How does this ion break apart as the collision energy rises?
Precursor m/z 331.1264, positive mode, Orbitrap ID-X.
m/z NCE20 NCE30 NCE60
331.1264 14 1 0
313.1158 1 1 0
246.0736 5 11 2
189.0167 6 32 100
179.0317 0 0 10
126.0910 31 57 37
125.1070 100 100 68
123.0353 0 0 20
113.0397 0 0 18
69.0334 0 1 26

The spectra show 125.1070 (C7H13N2+) as the strongest signal at low energy, with 189.0167 (C8H4F3O2+) taking its place at high energy.
adduct	[M+H]+
fragments	246.0736 C11H11F3NO2+; 189.0167 C8H4F3O2+; 126.0910 C7H12NO+; 125.1070 C7H13N2+; 69.0334 C4H5O+
formula	C15H17F3N2O3
smiles	O(c1ccc(C(=O)NC(C)CN2CCCC2=O)cc1)C(F)(F)F
